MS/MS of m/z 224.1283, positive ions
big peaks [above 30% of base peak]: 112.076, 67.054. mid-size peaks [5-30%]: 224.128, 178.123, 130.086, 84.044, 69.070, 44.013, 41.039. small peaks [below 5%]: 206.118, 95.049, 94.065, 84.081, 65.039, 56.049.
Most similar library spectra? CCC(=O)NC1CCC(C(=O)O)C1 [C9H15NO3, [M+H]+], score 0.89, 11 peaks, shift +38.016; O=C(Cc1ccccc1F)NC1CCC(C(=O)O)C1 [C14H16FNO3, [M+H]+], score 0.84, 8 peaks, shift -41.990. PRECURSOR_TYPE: [M+H]+. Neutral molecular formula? C12H17NO3. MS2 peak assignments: 130.086 C6H12NO2+; 112.076 C6H10NO+; 69.070 C5H9+; 67.054 C5H7+; 44.013 CH2NO+. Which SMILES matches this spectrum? O=C(O)C1CCC(NC(=O)C2CC=CC2)C1. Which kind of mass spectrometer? Orbitrap ID-X, MSn scans merged into one pseudo-MS2. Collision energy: NCE 20/30/40/60 merged.
